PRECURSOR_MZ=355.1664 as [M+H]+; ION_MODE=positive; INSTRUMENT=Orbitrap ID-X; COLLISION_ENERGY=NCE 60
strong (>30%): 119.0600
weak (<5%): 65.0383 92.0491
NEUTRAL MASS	354.1593
FORMULA	C21H18N6
FRAGMENTS	92.0491 C6H6N+
GROUPS	aniline nitrogen; benzene ring
SMILES	Nc1ccc(-c2nc(-c3ccc(N)cc3)nc(-c3ccc(N)cc3)n2)cc1
